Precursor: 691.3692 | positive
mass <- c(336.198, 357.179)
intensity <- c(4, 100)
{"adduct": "[2M+Na]+", "neutral_mass": "334.1893", "formula": "C18H26N2O4", "fragments": "357.179 C18H26N2NaO4+", "instrument": "Bruker timsTOF Pro 2", "collision_energy": "stepped 20/40/60 eV", "ccs": "257.1"}
